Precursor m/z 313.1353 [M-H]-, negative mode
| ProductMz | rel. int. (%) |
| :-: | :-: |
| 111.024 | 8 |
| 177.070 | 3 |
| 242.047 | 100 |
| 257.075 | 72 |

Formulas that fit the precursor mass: C8H17F3N8O2 (-0.3 ppm), C18H19FN2O2 (-1.5 ppm), C11H24FN2O5P (+6.0 ppm), C17H24ClFO2 (-7.4 ppm), C10H24ClFN6S (-9.5 ppm); 41 CHNOPSFCl formulas within 10 ppm. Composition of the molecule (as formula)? C18H19FN2O2. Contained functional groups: amide, benzene ring, pyridine, aryl fluoride. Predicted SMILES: Cc1cncc(C(=O)NC2CC(C)(C)Oc3cc(F)ccc32)c1. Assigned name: N-(7-fluoro-2,2-dimethyl-3,4-dihydro-2H-1-benzopyran-4-yl)-5-methylpyridine-3-carboxamide. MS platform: Bruker timsTOF Pro 2. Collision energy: 40 eV. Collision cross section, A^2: 200.9.
